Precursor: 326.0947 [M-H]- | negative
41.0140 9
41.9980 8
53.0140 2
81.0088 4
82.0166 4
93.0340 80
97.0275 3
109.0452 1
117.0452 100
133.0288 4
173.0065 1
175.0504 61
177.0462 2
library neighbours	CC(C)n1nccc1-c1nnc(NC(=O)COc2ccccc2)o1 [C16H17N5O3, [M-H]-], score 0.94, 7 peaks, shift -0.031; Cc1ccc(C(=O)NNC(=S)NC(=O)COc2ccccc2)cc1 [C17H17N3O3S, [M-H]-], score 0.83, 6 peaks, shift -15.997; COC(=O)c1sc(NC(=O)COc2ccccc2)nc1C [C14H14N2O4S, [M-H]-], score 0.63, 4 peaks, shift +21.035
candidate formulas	C17H14FN3O3 (+0.2 ppm), C13H13N9S (+1.6 ppm), C11H15FN7O2P (+3.3 ppm), C12H18ClN7S (-4.0 ppm), C13H23Cl2NO4 (+4.8 ppm); 32 CHNOPSFCl formulas within 5 ppm
formula	C17H14FN3O3
fragments	97.0275 C3H3N3O-, 93.0340 C6H5O-, 82.0166 C3H2N2O-, 81.0088 C3HN2O-, 41.9980 CNO-, 41.0140 CHN2-
smiles	O=C(COc1ccccc1)Nc1nnc(Cc2ccc(F)cc2)o1
instrument	Orbitrap ID-X
collision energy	NCE 60
